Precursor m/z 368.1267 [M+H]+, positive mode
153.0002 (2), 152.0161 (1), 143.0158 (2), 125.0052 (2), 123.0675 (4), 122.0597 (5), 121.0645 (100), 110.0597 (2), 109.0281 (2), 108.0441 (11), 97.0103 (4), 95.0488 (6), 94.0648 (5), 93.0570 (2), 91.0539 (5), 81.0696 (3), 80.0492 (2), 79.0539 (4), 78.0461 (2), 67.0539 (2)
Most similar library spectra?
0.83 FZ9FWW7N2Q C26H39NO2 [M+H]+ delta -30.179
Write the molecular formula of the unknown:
C16H21N3O5S
Product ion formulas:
121.0645 C8H9O+; 108.0441 C6H6NO+; 95.0488 C6H7O+
Diagnostic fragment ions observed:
121.0645 = methoxybenzyl, 91.0539 = benzyl/tropylium
Total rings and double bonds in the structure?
8
Which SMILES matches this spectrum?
COc1ccc(CNC(=O)N2CC3(C2)C(C(N)=O)CCS3(=O)=O)cc1
Instrument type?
Orbitrap ID-X
Which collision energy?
NCE 60
